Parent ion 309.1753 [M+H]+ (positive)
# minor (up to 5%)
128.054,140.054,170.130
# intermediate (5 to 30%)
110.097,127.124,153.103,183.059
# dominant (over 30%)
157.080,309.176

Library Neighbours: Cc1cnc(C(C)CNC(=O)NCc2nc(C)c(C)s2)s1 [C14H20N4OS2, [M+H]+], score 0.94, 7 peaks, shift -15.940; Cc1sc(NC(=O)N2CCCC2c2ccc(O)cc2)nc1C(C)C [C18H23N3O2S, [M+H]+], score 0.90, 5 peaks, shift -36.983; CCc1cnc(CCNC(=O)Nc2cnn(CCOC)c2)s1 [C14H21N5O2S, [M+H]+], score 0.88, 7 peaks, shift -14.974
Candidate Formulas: C15H24N4OS (+3.1 ppm), C14H28O5S (+7.4 ppm), C16H25N2O2P (+8.6 ppm), C12H20N8O2 (-9.4 ppm); 22 CHNOPSFCl formulas within 10 ppm
Formula: C15H24N4OS
Precursor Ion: C15H25N4OS+
Rdbe: 6
Smiles: CCc1cnc(CCNC(=O)NC2CC23CCNCC3)s1
Instrument: Bruker timsTOF Pro 2
Collision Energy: 20 eV
Ccs: 176.6
